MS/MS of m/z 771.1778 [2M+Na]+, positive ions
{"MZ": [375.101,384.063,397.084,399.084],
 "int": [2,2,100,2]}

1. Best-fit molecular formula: C18H18N2O5S
2. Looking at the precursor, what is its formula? C36H36N4NaO10S2+
3. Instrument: Bruker timsTOF Pro 2
4. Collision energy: stepped 20/40/60 eV
5. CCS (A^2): 238.3
